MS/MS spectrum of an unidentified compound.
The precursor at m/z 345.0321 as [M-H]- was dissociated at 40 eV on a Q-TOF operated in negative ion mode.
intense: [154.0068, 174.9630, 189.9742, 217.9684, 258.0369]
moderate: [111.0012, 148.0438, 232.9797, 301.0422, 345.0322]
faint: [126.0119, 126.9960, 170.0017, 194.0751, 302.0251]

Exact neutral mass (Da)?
346.0390
Formula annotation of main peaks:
301.0422 C12H14ClN2O3S-, 258.0369 C11H13ClNO2S-, 232.9797 C7H6ClN2O3S-, 217.9684 C7H5ClNO3S-, 189.9742 C6H5ClNO2S-, 174.9630 C6H4ClO2S-, 154.0068 C7H5ClNO-, 148.0438 C5H10NO2S-
What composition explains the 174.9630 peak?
C6H4ClO2S-
Composition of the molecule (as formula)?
C13H15ClN2O5S
Proposed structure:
NC(=O)c1cc(Cl)cc(S(=O)(=O)N2CCC(C(=O)O)CC2)c1
